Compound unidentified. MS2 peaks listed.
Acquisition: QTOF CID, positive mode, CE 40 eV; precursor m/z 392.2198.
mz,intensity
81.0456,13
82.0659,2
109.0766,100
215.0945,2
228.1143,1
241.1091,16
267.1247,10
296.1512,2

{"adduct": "[M+H]+", "neutral_mass": "391.2121", "fragments": "267.1247 C15H15N4O+; 241.1091 C13H13N4O+; 109.0766 C6H9N2+; 81.0456 C4H5N2+", "formula": "C21H25N7O", "rdbe": "13", "groups": "amide; tertiary amine; aniline nitrogen; benzene ring; piperazine; imidazole", "smiles": "n1ccn(CC)c1CN1CCN(c2ccc(C(=O)Nc3ccccc3)nn2)CC1", "name": "6-{4-[(1-ethyl-1H-imidazol-2-yl)methyl]piperazin-1-yl}-N-phenylpyridazine-3-carboxamide"}
